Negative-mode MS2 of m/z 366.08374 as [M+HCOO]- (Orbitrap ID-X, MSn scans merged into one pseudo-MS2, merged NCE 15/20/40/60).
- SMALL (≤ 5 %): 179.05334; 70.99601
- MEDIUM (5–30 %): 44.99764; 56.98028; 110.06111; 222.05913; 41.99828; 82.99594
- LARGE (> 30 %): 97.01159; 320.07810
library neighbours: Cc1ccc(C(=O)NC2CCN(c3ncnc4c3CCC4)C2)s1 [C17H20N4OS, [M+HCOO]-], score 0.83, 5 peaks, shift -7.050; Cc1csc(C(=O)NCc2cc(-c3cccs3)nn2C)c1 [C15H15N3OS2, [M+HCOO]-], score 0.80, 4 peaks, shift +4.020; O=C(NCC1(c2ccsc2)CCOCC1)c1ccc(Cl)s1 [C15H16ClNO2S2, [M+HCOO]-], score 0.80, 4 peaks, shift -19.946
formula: C16H19NO2S2
fragments: 320.07810 C16H18NO2S2-; 110.06111 C6H8NO-; 97.01159 C5H5S-
rdbe: 8
groups: amide, thiophene
smiles: Cc1csc(C(=O)NC(c2cccs2)C2CCOCC2)c1
